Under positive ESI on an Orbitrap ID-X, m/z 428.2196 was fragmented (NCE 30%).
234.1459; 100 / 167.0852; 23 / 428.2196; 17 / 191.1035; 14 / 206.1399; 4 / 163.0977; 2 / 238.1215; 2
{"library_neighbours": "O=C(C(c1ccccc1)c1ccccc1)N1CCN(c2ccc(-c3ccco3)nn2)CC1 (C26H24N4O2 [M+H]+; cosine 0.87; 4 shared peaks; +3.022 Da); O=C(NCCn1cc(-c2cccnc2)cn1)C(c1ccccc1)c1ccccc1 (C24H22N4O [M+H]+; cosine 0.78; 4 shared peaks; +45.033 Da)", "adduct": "[M+H]+", "neutral_mass": "427.2121", "formula": "C24H25N7O", "fragments": "234.1459 C10H16N7+; 191.1035 C8H11N6+; 167.0852 C13H11+", "smiles": "CCn1nnc2c(N3CCN(C(=O)Cc4ccc(-c5ccccc5)cc4)CC3)ncnc21"}
